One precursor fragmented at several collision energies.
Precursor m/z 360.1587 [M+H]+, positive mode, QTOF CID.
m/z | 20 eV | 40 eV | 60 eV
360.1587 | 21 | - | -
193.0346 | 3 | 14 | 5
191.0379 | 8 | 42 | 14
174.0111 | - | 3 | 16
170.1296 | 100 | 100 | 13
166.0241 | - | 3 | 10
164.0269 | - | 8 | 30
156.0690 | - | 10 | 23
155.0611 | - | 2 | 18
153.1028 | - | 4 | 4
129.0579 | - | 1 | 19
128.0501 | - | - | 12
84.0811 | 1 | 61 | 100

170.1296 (C8H16N3O+) is most intense at low collision energy but is overtaken by 84.0811 (C5H10N+) at high collision energy.
Formula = C18H22ClN5O
Smiles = O=C1NCCN1C1CCCN(Cc2c[nH]nc2-c2cccc(Cl)c2)C1
